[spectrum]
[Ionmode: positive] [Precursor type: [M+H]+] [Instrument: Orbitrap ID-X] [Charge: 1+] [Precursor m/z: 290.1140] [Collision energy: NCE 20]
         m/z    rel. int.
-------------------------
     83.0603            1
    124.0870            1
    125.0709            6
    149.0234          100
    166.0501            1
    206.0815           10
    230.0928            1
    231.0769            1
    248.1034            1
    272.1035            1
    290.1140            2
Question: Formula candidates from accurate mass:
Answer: C14H21ClFNS (0.0 ppm), C14H15N3O4 (+1.6 ppm), C8H21Cl2N5O2 (-1.8 ppm); 17 CHNOPSFCl formulas within 5 ppm
Question: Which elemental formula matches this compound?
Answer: C14H15N3O4
Question: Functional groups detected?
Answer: carboxylic acid, amide, benzene ring
Question: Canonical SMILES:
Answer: CCC(NC(=O)c1cccc(C(=O)O)c1)c1noc(C)n1
